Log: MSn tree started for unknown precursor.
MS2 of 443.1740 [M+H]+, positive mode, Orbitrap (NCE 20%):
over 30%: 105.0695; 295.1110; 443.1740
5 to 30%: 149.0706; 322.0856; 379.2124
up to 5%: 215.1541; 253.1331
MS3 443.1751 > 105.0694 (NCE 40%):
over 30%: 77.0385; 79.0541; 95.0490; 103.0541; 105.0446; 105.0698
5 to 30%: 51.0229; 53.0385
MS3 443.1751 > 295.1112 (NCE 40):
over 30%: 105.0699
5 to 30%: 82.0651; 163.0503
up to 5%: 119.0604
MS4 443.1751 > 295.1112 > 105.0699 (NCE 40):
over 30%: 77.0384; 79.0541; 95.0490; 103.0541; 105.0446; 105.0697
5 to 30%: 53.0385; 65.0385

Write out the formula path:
C22H27N4O4S+ -(C14H18N4O4S)-> C8H9+
C22H27N4O4S+ -(C8H8N2O)-> C14H19N2O3S+ -(C6H10N2O3S)-> C8H9+
Best-fit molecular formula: C22H26N4O4S
Structure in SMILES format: N(Cc1cccc(C)c1)C(=O)C1CCN(S(=O)(=O)c2ccc(-c3cc(C)[nH]n3)o2)CC1
Name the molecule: 1-{[5-(3-METHYL-1H-PYRAZOL-5-YL)FURAN-2-YL]SULFONYL}-N-[(3-METHYLPHENYL)METHYL]PIPERIDINE-4-CARBOXAMIDE
